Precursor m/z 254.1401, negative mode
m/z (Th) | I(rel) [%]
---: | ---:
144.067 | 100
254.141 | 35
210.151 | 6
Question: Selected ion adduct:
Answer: [M-H]-
Question: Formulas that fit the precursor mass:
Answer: C13H21NO4 (+1.2 ppm), C14H17N5 (-4.0 ppm), C7H22N5O3P (+5.3 ppm); 8 CHNOPSFCl formulas within 10 ppm
Question: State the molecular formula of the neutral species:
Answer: C13H21NO4
Question: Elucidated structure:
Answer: C1(CC(=O)O)COCCN1C(=O)C(C)CC(=C)C
Question: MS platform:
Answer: Bruker timsTOF Pro 2
Question: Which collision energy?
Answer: stepped 20/40/60 eV
Question: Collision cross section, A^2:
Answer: 162.3
